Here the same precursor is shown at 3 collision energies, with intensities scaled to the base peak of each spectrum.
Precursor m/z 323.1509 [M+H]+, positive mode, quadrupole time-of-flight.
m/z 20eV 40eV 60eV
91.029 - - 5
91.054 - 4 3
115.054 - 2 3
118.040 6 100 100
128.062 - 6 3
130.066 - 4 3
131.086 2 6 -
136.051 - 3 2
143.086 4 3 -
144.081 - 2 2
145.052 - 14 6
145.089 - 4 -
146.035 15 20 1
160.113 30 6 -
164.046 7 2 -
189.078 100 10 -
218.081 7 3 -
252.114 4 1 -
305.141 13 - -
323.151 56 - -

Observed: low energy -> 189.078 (C9H9N4O+) base peak; high energy -> 118.040 (C6H4N3+) base peak.
1. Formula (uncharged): C18H18N4O2
2. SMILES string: c1cccc(C)c1C1CN(C(=O)c2ccc3nc[nH]c3n2)CCO1
